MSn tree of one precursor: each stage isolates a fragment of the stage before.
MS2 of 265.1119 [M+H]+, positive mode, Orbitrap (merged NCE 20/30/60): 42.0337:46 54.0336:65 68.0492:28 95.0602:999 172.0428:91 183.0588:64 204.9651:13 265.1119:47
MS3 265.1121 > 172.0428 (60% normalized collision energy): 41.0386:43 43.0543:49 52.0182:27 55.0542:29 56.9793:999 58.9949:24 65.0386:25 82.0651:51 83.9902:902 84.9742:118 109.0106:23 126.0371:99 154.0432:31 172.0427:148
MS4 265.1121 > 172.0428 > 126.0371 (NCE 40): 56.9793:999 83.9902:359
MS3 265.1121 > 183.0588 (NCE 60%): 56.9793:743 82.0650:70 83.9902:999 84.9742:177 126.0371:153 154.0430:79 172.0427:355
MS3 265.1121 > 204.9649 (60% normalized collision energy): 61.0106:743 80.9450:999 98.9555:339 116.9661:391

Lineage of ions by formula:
C12H17N4OS+ -(C4H6N2)-> C8H11N2OS+
1. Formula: C12H16N4OS
2. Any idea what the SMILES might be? CC(C)c1nc(C(=O)NCc2cnn(C)c2)cs1
